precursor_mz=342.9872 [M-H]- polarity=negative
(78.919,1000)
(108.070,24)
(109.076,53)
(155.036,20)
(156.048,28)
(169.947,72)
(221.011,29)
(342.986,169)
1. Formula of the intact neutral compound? C11H13BrN4O2S
2. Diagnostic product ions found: 78.919 = bromide
3. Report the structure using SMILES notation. CC(C)n1cnc(S(=O)(=O)Nc2cc(Br)ccn2)c1
4. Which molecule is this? N-(4-bromopyridin-2-yl)-1-(propan-2-yl)-1H-imidazole-4-sulfonamide
5. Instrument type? Bruker timsTOF Pro 2
6. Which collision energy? 40 eV
7. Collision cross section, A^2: 171.1
